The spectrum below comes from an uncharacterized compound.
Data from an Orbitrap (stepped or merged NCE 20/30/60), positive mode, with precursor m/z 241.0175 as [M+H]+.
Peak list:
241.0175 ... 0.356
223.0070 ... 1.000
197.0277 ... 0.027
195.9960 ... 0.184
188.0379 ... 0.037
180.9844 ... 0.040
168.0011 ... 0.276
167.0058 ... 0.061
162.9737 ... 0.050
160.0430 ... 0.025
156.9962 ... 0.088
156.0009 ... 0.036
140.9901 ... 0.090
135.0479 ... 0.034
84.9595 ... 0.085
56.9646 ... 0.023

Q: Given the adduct [M+H]+, what is the neutral mass? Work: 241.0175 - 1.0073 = 240.0102 Da.
Mass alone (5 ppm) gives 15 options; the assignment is C10H6ClFN2O2, error +0.2 ppm, RDBE 8.
MS2 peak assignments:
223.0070 C10H5ClFN2O+, loss of water (H2O)
188.0379 C10H5FN2O+, loss of ClH2O
Structural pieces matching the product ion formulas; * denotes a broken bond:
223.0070 *C(=O)c1cn[nH]c1-c1ccc(F)c(Cl)c1
188.0379 *C(=O)c1cn[nH]c1-c1ccc(F)c(*)c1
The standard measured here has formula C10H6ClFN2O2 and structure O=C(O)c1cn[nH]c1-c1ccc(F)c(Cl)c1.
